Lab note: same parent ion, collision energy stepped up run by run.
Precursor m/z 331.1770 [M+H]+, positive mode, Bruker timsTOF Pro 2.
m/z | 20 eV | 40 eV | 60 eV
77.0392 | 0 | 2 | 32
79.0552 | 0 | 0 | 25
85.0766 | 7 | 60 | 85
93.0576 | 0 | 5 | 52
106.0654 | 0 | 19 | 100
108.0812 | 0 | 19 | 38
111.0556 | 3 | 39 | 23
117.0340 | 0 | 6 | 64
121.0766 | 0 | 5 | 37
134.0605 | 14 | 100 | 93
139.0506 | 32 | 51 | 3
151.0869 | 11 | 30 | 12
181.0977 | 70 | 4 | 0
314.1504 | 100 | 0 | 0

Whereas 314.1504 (C17H20N3O3+) is the most intense fragment under gentle conditions, 106.0654 (C7H8N+) prevails under harsh ones.
FRAGMENTS: 314.1504 C17H20N3O3+, 181.0977 C9H13N2O2+, 151.0869 C8H11N2O+, 139.0506 C6H7N2O2+, 134.0605 C8H8NO+, 121.0766 C7H9N2+, 117.0340 C8H5O+, 111.0556 C5H7N2O+
FORMULA: C17H22N4O3
SMILES: CCCc1noc(CCCC(=O)Nc2ccc(C(N)=O)c(C)c2)n1
